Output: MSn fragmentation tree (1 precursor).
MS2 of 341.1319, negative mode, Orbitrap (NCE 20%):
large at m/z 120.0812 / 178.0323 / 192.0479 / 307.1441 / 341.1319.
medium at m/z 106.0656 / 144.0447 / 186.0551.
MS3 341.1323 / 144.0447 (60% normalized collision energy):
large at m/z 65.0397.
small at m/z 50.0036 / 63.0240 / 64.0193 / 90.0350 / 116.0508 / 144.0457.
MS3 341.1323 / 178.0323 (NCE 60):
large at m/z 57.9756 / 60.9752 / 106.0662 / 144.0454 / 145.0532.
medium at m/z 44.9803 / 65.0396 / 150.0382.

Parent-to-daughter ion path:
C19H21N2O2S-, minus C10H15NOS gives C9H6NO-
C19H21N2O2S-, minus C10H13NO gives C9H8NOS-
How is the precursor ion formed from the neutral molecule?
[M-H]-
What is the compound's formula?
C19H22N2O2S
What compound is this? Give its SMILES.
S(CC(=O)Nc1ccc(C)cc1)CC(=O)Nc1ccccc1CC
